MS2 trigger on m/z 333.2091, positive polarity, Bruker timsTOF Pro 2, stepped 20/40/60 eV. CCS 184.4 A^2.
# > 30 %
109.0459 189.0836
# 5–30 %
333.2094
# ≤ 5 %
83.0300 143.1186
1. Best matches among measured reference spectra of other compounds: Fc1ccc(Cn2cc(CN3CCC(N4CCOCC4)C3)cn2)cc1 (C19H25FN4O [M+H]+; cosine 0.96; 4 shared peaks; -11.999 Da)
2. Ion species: [M+H]+
3. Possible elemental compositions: C17H32O4S (-0.9 ppm), C18H25FN4O (+1.8 ppm), C11H22F2N10 (+6.4 ppm), C15H29FN4OS (-8.4 ppm), C20H28O4 (+9.2 ppm); 22 CHNOPSFCl formulas within 10 ppm
4. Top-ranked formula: C18H25FN4O
5. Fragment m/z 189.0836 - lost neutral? C7H16N2O
6. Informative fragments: 109.0459 = fluorobenzyl
7. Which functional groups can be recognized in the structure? alcohol; tertiary amine; benzene ring; piperazine; pyrazole; aryl fluoride
8. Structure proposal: CC1CN(Cc2cnn(Cc3ccc(F)cc3)c2)CCN1CCO
9. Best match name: 2-[4-({1-[(4-fluorophenyl)methyl]-1H-pyrazol-4-yl}methyl)-2-methylpiperazin-1-yl]ethan-1-ol
